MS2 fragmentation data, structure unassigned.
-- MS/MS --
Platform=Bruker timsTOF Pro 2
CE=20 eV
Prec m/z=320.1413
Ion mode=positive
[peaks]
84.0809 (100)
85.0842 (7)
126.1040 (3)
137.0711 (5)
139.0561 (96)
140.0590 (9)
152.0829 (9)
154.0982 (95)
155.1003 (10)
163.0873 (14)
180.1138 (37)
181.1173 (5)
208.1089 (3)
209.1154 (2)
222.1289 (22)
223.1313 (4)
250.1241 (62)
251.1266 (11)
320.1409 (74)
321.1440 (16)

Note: [M+H]+ assumed; M = 320.1413 - 1.0073 = 319.1340 Da.
Mass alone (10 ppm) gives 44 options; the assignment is C16H18FN3O3, error +2.5 ppm, RDBE 9.
Fragments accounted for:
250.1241 C14H17FNO2+, loss of C2H2N2O
222.1289 C13H17FNO+, loss of C3H2N2O2
139.0561 C8H8FO+, loss of C8H11N3O2
137.0711 C7H9N2O+, loss of C9H10FNO2
84.0809 C5H10N+, loss of C11H9FN2O3; tetrahydropyridinium (piperidine type)
Bond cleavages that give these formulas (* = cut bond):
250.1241 *C1CCCCN1C(=O)C(C)Oc1cccc(F)c1
139.0561 *C(C)Oc1cccc(F)c1
137.0711 *CCCCC(*)c1ncon1
84.0809 *C1CCCCN1*
Formula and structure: C16H18FN3O3; CC(Oc1cccc(F)c1)C(=O)N1CCCCC1c1ncon1
